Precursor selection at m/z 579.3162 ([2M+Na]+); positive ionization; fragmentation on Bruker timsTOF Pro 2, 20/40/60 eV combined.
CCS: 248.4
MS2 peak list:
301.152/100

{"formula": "C15H22N2O3", "precursor_ion": "C30H44N4NaO6+"}
